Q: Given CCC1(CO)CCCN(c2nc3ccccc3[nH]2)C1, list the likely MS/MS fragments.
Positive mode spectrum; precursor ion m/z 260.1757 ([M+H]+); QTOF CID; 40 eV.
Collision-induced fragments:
# >30%
146.072	260.176	134.072	214.134	242.166	172.087	160.088
# 5-30%
200.119	186.103	133.066	119.061	185.095	67.055	132.069
